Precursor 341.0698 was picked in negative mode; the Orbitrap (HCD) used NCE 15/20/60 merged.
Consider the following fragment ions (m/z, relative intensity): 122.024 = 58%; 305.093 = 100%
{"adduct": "[M+Cl]-", "formula": "C18H14N2O3", "smiles": "c12ccccc1cc(NC(=O)COC(=O)c1cccnc1)cc2"}
